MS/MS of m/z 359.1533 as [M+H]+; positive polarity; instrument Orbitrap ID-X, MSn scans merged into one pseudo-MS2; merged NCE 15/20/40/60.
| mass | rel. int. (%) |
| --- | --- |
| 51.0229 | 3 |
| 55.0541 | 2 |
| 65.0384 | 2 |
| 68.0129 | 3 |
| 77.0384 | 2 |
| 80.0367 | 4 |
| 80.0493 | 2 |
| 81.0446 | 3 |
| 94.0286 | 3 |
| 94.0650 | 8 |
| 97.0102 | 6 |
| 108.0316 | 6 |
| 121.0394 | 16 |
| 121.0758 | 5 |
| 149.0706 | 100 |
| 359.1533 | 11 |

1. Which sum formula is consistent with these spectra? C18H22N4O2S
2. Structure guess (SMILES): O=C(Cc1ccsc1)N1CCN(C(=O)c2cnn3c2CCCC3)CC1
